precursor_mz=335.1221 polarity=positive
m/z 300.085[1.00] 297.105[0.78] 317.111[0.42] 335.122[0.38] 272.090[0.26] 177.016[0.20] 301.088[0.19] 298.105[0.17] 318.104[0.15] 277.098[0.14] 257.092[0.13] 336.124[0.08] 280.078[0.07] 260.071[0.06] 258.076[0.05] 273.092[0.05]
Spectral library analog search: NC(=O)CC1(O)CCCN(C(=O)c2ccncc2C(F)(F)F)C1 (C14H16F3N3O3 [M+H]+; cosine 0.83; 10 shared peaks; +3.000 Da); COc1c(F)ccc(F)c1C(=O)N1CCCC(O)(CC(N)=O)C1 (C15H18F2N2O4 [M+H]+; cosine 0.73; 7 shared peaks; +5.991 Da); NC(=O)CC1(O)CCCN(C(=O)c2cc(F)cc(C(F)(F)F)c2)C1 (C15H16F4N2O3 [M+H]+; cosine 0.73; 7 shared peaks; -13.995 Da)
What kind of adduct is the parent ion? [M+H]+
Monoisotopic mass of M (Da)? 334.1140
Write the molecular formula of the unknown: C14H17F3N2O4
2D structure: Cc1cc(C(=O)N2CCCC(O)(CC(N)=O)C2)c(C(F)(F)F)o1
Which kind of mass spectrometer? Bruker timsTOF Pro 2
Collision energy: 20 eV
Collision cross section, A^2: 167.9
